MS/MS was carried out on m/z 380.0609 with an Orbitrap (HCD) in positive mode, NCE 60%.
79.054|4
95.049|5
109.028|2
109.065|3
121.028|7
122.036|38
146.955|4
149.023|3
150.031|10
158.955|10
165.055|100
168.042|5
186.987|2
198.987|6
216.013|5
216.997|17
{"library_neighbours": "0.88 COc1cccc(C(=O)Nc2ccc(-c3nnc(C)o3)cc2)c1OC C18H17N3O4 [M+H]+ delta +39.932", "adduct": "[M+H]+", "formula": "C16H18BrN3O3", "fragments": "165.055 C9H9O3+; 158.955 C4H4BrN2+; 150.031 C8H6O3+; 122.036 C7H6O2+; 121.028 C7H5O2+", "smiles": "COc1cccc(C(=O)N2CC(Cn3cc(Br)cn3)C2)c1OC", "name": "4-bromo-1-{[1-(2,3-dimethoxybenzoyl)azetidin-3-yl]methyl}-1H-pyrazole"}
